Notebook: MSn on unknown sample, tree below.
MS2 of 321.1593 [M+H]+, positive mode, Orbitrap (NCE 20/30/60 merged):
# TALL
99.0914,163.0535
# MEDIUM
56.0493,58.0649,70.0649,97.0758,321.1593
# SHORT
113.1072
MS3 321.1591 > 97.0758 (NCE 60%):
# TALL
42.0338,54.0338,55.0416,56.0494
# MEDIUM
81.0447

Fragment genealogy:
C12H25N4O4S+ -(C7H16N2O4S)-> C5H9N2+
Question: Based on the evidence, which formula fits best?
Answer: C12H24N4O4S
Question: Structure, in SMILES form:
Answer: CC(C(=O)O)N1CCN(S(=O)(=O)N2CCN(C)CC2)CC1
